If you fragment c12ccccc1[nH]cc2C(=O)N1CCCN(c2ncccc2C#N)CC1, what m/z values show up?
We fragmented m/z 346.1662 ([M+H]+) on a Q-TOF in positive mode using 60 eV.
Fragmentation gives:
Strong (30-100%): m/z 116.050 [C8H6N+] / 132.056 [C7H6N3+] / 144.045 [C9H6NO+]
Medium (5-30%): m/z 89.040 / 105.046 [C6H5N2+] / 146.072 [C8H8N3+] / 160.088 [C9H10N3+]
Ion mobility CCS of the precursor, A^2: 181.2
